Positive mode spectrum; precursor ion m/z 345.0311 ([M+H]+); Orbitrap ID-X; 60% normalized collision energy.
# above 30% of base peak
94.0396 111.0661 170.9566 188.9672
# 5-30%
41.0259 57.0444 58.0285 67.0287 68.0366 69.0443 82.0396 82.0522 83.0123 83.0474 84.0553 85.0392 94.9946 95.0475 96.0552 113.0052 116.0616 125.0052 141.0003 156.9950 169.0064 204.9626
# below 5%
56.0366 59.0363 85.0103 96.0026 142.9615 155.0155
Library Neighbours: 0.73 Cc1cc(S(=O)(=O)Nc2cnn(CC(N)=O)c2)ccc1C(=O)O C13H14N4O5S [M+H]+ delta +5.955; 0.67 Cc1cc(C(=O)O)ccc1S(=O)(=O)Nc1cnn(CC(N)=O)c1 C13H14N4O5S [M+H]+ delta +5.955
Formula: C11H12N4O5S2
Fragments: 188.9672 C6H5O3S2+, 170.9566 C6H3O2S2+, 111.0661 C4H7N4+, 94.9946 C5H3S+, 94.0396 C4H4N3+, 83.0474 C3H5N3+, 68.0366 C3H4N2+, 67.0287 C3H3N2+
Rdbe: 8
Name: 5-{[1-(carbamoylmethyl)-1H-pyrazol-4-yl]sulfamoyl}-3-methylthiophene-2-carboxylic acid
Smiles: Cc1cc(S(=O)(=O)Nc2cnn(CC(N)=O)c2)sc1C(=O)O
